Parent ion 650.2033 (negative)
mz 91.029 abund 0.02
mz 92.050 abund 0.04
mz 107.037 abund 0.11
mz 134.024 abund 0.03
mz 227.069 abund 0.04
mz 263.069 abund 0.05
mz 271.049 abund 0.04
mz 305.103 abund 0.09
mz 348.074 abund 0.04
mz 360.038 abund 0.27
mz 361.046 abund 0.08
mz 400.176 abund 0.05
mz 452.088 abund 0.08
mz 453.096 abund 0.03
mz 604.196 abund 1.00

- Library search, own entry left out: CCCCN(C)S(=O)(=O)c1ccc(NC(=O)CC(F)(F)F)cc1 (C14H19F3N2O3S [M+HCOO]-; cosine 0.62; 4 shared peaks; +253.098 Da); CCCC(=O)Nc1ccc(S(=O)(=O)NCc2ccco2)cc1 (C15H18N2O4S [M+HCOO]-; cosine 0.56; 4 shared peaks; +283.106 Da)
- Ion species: [M+HCOO]-
- What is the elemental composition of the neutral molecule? C32H27F4N5O3
- Annotated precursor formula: C33H28F4N5O5-
- Can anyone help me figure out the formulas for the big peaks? 604.196 C32H26F4N5O3-, 92.050 C6H6N-
- Annotated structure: CCOc1ccc(-n2c(C(C)N(Cc3cccnc3)C(=O)Cc3ccc(F)c(C(F)(F)F)c3)nc3ncccc3c2=O)cc1
- MS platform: Orbitrap ID-X
- Energy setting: NCE 15/20/60 merged
